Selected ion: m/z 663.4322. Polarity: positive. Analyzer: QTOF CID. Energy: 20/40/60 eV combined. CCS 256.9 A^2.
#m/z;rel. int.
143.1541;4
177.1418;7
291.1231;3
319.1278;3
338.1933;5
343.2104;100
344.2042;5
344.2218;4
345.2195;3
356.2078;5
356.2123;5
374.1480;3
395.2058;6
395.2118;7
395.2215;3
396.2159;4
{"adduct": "[2M+Na]+", "formula": "C17H28N4O2", "fragments": "343.2104 C17H28N4NaO2+", "smiles": "COC1CC(C(N)=O)N(Cc2cn(C)nc2C2CCCCC2)C1"}
